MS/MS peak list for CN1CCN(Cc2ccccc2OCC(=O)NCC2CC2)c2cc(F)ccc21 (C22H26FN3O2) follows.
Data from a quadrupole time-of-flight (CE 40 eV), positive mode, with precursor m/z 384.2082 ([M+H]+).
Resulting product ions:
peak_list = [(91.056, 20), (107.050, 76), (118.066, 23), (146.061, 57), (151.068, 89, "C8H8FN2+"), (164.072, 466, "C9H10NO2+"), (165.082, 205, "C9H10FN2+"), (166.091, 1000, "C9H11FN2+"), (179.099, 32, "C10H12FN2+")]
Ion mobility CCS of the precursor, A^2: 191.6
